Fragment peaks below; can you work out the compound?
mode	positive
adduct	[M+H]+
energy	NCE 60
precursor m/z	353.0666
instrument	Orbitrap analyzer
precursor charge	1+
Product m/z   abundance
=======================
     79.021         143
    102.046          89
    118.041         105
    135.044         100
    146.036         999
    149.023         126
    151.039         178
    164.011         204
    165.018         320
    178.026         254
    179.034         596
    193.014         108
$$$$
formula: C19H12O7
smiles: COc1cc2cc(Oc3ccc4ccc(=O)oc4c3)c(=O)oc2cc1O
name: Daphnoretin
main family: Thymelaeaceae
